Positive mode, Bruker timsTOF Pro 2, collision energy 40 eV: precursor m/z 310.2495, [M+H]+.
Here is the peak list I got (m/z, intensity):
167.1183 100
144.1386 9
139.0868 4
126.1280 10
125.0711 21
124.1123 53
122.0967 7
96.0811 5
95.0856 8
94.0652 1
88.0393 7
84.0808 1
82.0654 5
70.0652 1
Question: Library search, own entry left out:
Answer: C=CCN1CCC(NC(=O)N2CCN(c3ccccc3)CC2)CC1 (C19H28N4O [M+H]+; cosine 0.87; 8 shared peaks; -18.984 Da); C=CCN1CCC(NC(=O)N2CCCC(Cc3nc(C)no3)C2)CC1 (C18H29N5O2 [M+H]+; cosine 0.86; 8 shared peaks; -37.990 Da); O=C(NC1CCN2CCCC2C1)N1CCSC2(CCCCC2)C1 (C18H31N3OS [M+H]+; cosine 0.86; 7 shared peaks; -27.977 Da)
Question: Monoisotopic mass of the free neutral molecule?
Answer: 309.2416
Question: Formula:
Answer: C17H31N3O2
Question: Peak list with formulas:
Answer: 167.1183 C9H15N2O+; 125.0711 C6H9N2O+; 124.1123 C8H14N+
Question: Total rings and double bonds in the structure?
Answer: 4
Question: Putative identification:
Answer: 3-[(2-hydroxycyclohexyl)methyl]-3-methyl-1-[1-(prop-2-en-1-yl)piperidin-4-yl]urea
Question: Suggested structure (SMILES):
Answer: C=CCN1CCC(NC(=O)N(C)CC2CCCCC2O)CC1
